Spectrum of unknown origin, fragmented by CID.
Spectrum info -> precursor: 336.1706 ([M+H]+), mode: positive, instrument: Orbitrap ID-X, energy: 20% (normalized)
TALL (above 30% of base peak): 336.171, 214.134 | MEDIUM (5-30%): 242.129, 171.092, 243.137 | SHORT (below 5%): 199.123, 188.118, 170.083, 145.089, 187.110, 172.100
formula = C20H21N3O2
smiles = Cc1c(C=NNC(=O)C(C)Oc2ccccc2)c2ccccc2n1C
